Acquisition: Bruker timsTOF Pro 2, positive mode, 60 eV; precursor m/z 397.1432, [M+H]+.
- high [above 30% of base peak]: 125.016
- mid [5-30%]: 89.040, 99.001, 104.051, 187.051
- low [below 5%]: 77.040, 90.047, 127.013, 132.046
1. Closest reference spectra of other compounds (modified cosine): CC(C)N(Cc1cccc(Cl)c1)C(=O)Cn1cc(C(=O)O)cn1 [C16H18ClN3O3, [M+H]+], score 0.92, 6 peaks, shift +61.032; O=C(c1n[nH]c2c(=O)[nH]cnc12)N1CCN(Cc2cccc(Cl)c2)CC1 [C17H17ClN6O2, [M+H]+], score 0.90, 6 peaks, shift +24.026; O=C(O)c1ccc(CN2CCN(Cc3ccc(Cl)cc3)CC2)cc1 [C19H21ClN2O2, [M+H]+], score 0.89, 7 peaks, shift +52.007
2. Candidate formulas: C21H21ClN4O2 (+1.6 ppm), C15H25FN2O7S (-1.8 ppm), C13H25ClN6O4S (+3.2 ppm), C9H23F3N8O2S2 (+5.5 ppm); 161 CHNOPSFCl formulas within 10 ppm
3. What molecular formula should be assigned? C21H21ClN4O2
4. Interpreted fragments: 187.051 C10H7N2O2+; 125.016 C7H6Cl+; 104.051 C7H6N+; 89.040 C7H5+; 77.040 C6H5+
5. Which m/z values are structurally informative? 125.016 = chlorobenzyl, 77.040 = phenyl
6. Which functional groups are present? amide; tertiary amine; benzene ring; piperazine; pyrazole; aryl chloride
7. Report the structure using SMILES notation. n1c(C(=O)N2CCN(Cc3ccc(Cl)cc3)CC2)c(O)cn1-c1ccccc1
